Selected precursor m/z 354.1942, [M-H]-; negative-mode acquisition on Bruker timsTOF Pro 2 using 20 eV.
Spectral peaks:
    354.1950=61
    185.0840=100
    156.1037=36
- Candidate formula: C19H25N5O2
- Enter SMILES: c1(C)cc(NCCC(=O)N2CC(C)OC(C)C2)nc(-c2ccncc2)n1
